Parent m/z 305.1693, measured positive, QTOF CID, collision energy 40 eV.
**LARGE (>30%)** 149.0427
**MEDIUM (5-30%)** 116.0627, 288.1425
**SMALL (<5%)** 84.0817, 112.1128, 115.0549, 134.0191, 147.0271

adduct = [M+H]+
formula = C17H24N2OS
smiles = NCCC1CCCCN1C(=O)C1CCSc2ccccc21
